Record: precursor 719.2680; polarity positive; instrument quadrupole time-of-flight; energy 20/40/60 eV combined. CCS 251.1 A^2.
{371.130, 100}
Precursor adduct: [2M+Na]+
What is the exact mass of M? 348.1398
Provide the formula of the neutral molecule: C17H18F2N4O2
